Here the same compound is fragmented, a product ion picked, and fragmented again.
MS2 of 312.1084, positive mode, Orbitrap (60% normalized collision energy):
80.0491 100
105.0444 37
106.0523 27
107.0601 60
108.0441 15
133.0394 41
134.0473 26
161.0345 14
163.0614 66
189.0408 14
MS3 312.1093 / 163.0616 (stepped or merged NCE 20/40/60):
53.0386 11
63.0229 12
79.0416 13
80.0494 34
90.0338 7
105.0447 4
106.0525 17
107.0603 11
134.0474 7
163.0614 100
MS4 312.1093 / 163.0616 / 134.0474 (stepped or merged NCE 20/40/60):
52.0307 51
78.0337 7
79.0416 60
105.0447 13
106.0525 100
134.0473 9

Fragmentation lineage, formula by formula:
C15H14N5O3+, minus C8H7NO2 gives C7H7N4O+, minus HN2 gives C7H6N2O+
adduct: [M+H]+
formula: C15H13N5O3
smiles: COc1ccc(NC(=O)Nc2ccc3[nH]nnc(=O)c3c2)cc1
